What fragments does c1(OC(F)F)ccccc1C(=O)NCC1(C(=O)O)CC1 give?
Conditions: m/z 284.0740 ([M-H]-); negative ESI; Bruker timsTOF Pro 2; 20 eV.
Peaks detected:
s (30-100%)	234.078 [C12H12NO4-] 284.075 [C13H12F2NO4-]
m (5-30%)	136.040 [C7H6NO2-] 190.088 [C11H12NO2-]
